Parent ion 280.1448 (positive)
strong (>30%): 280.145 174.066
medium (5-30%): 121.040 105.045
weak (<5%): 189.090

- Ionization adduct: [M+H]+
- Exact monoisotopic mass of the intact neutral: 279.1372
- Candidate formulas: C9H19ClFN7 (+0.3 ppm), C17H17N3O (+1.3 ppm), C15H22NO2P (-4.6 ppm); 7 CHNOPSFCl formulas within 5 ppm
- Candidate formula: C17H17N3O
- Putative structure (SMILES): CCC(Cc1ccccc1)c1nc(-c2cccnc2)no1
- MS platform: Orbitrap ID-X
- Collision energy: stepped or merged NCE 20/45/60
